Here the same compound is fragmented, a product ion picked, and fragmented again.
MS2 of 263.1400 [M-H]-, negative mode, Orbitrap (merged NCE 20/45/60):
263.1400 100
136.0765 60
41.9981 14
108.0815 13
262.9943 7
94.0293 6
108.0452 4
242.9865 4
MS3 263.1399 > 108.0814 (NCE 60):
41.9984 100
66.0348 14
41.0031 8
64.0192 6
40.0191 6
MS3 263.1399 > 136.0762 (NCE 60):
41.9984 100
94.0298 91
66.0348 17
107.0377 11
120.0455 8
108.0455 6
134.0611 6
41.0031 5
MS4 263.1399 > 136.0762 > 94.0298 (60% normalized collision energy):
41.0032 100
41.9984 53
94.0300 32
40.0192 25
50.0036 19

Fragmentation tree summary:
C14H19N2O3- -(C7H9NO3)-> C7H10N-
C14H19N2O3- -(C6H9NO2)-> C8H10NO- -(C3H6)-> C5H4NO-
Q: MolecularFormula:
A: C14H20N2O3
Q: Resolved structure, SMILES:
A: CC(C)c1cc(C(=O)NC2(C)CCOC2)cc(=O)[nH]1
